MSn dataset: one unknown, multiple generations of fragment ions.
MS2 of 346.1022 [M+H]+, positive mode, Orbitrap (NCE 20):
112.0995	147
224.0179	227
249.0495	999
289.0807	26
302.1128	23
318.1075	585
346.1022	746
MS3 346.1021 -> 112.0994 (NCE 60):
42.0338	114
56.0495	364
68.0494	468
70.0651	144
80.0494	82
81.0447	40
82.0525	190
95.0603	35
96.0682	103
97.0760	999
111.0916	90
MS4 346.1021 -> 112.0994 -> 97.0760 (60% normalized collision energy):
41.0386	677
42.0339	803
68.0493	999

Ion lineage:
C17H17FN3O2S+ -(C11H5FNO2S)-> C6H12N2+ -(CH3)-> C5H9N2+
1. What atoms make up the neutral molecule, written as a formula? C17H16FN3O2S
2. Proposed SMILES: C1C(=O)N(C2CC2)CCN1C(=O)c1csc(-c2ccc(F)cc2)n1
